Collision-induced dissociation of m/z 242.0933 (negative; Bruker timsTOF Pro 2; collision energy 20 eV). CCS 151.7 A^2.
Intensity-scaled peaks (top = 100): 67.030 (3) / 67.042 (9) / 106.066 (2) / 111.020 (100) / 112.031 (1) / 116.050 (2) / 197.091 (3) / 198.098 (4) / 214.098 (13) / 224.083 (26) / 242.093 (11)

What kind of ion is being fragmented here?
[M-H]-
Neutral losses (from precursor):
H2O (water) to 224.083; CO (carbon monoxide) to 214.098
Which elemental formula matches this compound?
C13H13N3O2
Rings/DBs:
9
Substructures:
amide; alcohol; benzene ring; pyrazole
Candidate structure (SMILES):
c1(C(=O)N2CC(O)Cc3ccccc32)cc[nH]n1
